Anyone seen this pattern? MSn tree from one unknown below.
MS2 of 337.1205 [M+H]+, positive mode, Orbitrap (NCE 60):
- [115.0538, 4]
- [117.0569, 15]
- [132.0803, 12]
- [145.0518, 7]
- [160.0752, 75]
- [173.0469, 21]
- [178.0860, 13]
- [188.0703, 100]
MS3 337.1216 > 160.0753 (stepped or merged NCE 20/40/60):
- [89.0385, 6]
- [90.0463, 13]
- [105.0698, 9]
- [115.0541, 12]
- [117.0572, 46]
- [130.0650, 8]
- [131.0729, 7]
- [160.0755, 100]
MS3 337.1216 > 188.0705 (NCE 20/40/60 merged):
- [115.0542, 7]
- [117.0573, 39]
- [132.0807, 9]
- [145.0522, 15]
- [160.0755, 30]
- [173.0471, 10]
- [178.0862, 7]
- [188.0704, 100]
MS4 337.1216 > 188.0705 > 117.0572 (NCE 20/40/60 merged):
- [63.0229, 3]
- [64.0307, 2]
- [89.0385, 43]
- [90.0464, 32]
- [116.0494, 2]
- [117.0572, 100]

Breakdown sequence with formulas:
C16H21N2O4S+ -(C6H11NO3S)-> C10H10NO+
C16H21N2O4S+ -(C5H11NO2S)-> C11H10NO2+ -(C3H3O2)-> C8H7N+
formula	C16H20N2O4S
smiles	CC1(C)C(=O)Nc2ccc(C(=O)N3CCC(S(C)(=O)=O)C3)cc21
